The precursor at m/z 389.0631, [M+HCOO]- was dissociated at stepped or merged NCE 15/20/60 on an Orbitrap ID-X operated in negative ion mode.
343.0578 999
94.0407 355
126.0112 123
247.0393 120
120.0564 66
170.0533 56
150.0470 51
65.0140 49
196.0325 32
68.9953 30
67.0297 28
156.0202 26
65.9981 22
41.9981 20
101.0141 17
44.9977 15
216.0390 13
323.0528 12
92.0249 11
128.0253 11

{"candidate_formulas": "C14H12ClF3N4O (-0.8 ppm), C13H16ClF3O5 (+3.1 ppm), C11H13ClN6O5 (+3.8 ppm); 60 CHNOPSFCl formulas within 5 ppm", "formula": "C14H12ClF3N4O", "rdbe": "9", "groups": "amide, benzene ring, pyrazole, trifluoromethyl, aryl chloride", "smiles": "FC(F)(F)C1CCNc2c(C(=O)Nc3ccc(Cl)cc3)cnn21", "name": "N-(4-chlorophenyl)-7-(trifluoromethyl)-4H,5H,6H,7H-pyrazolo[1,5-a]pyrimidine-3-carboxamide"}
